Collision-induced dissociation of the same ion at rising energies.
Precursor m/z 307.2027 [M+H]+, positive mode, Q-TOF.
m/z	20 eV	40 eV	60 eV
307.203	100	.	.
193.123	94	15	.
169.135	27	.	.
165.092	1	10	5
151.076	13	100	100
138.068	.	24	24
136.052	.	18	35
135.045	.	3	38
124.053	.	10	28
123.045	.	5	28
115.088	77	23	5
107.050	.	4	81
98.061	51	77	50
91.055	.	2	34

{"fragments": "193.123 C12H17O2+; 169.135 C9H17N2O+; 165.092 C10H13O2+; 138.068 C8H10O2+; 136.052 C8H8O2+; 135.045 C8H7O2+; 124.053 C7H8O2+; 123.045 C7H7O2+", "formula": "C17H26N2O3", "smiles": "COc1ccc(C(C)(C)CNC(=O)N2CCCC2)cc1OC"}
